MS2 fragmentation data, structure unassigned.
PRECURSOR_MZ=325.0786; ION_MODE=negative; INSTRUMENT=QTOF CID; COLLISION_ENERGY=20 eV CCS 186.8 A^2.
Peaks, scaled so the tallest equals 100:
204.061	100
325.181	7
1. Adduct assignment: [M-H]-
2. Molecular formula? C13H18N4O2S2
3. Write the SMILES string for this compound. Cc1ccc(-c2nnc(SCCNS(C)(=O)=O)n2C)cc1
